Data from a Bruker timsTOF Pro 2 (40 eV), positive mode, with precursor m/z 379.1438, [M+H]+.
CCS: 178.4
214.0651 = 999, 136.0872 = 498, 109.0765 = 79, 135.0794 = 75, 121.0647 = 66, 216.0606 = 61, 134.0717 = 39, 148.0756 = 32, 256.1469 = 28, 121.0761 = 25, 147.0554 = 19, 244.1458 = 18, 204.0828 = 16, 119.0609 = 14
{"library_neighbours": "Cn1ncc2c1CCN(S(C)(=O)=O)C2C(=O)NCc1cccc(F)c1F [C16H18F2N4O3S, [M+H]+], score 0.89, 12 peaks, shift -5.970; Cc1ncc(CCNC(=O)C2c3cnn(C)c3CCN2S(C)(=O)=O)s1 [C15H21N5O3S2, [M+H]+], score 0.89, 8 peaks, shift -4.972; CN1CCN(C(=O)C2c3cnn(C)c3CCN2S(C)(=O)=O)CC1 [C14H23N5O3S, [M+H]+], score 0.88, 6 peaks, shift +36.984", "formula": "C17H22N4O4S", "precursor_ion": "C17H23N4O4S+", "smiles": "Cn1ncc2c1CCN(S(C)(=O)=O)C2C(=O)NCCc1cccc(O)c1"}
